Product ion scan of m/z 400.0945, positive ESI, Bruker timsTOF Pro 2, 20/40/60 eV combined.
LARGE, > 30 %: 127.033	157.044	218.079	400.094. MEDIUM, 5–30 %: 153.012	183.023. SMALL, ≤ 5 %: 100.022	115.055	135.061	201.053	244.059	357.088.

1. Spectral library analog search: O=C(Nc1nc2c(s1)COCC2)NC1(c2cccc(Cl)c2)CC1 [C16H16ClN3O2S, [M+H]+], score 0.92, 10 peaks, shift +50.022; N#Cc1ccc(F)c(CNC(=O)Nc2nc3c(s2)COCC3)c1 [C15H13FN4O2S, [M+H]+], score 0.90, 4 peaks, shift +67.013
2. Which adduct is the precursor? [M+H]+
3. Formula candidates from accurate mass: C17H16F3N3O3S (+1.9 ppm), C12H11F2N9O5 (+5.3 ppm), C15H20ClF2NO7 (-6.0 ppm); 189 CHNOPSFCl formulas within 10 ppm
4. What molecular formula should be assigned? C17H16F3N3O3S
5. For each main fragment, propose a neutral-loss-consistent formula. 218.079 C10H11F3NO+; 157.044 C6H9N2OS+; 153.012 C6H5N2OS+; 127.033 C5H7N2S+; 115.055 C9H7+
6. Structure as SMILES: O=C(Nc1nc2c(s1)COCC2)NC1(c2cccc(OC(F)(F)F)c2)CC1
